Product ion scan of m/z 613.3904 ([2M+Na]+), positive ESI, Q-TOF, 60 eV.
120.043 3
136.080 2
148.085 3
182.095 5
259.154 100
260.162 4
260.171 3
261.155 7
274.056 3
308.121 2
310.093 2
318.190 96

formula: C14H25N5O2
fragments: 318.190 C14H25N5NaO2+; 259.154 C12H20N4NaO+; 120.043 C5H7NNaO+
smiles: CCCn1c(C)nnc1CN1CCCC(O)(CC(N)=O)C1
name: 2-{3-hydroxy-1-[(5-methyl-4-propyl-4H-1,2,4-triazol-3-yl)methyl]piperidin-3-yl}acetamide
